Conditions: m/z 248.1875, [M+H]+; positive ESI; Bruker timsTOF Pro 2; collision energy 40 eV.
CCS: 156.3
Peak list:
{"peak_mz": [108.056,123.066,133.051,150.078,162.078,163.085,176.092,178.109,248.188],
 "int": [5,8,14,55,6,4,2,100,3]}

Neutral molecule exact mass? 247.1797
Elemental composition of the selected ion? C13H22N5+
Assign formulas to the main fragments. 178.109 C8H12N5+; 163.085 C7H9N5+; 162.078 C7H8N5+; 150.078 C6H8N5+; 133.051 C6H5N4+
What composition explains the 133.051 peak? C6H5N4+
If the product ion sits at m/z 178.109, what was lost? C5H10
Which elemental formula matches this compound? C13H21N5
How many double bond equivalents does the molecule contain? 6
Functional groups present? aniline nitrogen; pyrazole; pyrimidine
Give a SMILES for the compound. CCN(CC(C)(C)C)c1ncnc2c1cnn2C
